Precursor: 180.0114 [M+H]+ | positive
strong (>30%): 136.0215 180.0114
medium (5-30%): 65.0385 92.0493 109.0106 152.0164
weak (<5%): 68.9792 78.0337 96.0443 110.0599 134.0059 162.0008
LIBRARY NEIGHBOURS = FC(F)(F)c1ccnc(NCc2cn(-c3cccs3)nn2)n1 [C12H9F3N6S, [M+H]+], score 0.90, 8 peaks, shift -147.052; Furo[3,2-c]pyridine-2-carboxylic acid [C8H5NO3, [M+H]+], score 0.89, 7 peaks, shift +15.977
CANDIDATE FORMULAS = C8H5NO2S (+0.1 ppm)
FORMULA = C8H5NO2S
FRAGMENTS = 162.0008 C8H4NOS+, 152.0164 C7H6NOS+, 136.0215 C7H6NS+
NEUTRAL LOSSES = H2O (water) to 162.0008, CO (carbon monoxide) to 152.0164, CO2 (carbon dioxide) to 136.0215
SMILES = O=C(O)c1cc2cccnc2s1
INSTRUMENT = Orbitrap ID-X, MSn scans merged into one pseudo-MS2
COLLISION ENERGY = merged NCE 20/40/45/60
